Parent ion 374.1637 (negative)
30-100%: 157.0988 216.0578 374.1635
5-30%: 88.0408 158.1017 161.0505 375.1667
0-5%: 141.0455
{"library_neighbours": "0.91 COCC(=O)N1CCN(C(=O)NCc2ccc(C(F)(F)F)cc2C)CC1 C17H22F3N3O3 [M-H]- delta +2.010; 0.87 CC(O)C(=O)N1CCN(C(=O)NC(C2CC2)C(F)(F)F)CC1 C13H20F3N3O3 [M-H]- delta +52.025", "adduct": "[M-H]-", "neutral_mass": "375.1707", "candidate_formulas": "C18H22FN5O3 (+0.8 ppm), C13H25F4N5OS (-1.6 ppm), C15H29ClF3N3S (-3.5 ppm), C17H26FNO7 (+4.4 ppm); 72 CHNOPSFCl formulas within 10 ppm", "formula": "C18H22FN5O3", "groups": "amide; methoxy; urea; benzene ring; piperazine; imidazole; aryl fluoride", "name": "N-{[3-fluoro-4-(1H-imidazol-1-yl)phenyl]methyl}-4-(2-methoxyacetyl)piperazine-1-carboxamide", "smiles": "COCC(=O)N1CCN(C(=O)NCc2ccc(-n3ccnc3)c(F)c2)CC1", "instrument": "Bruker timsTOF Pro 2", "collision_energy": "20/40/60 eV combined", "ccs": "198.4"}
